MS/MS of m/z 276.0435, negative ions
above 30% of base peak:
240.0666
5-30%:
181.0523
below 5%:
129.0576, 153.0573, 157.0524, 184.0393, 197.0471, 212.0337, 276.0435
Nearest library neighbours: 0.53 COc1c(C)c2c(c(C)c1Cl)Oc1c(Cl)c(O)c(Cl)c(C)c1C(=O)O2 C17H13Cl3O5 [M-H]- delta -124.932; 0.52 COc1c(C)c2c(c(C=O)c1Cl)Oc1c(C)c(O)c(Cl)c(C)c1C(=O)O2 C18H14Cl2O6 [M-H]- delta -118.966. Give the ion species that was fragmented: [M+Cl]-. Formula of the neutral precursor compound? C14H11NO3. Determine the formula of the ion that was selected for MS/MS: C14H11ClNO3-. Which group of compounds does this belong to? Organoheterocyclic compounds / Indoles and derivatives. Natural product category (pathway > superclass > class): Alkaloids / Tryptophan alkaloids. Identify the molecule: Clausine E. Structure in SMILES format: COC(=O)c1cc(O)c2[nH]c3ccccc3c2c1. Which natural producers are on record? Clausena excavata, Clausena anisata, Clausena harmandiana and others. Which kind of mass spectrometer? Orbitrap ID-X. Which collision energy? stepped or merged NCE 15/20/60.
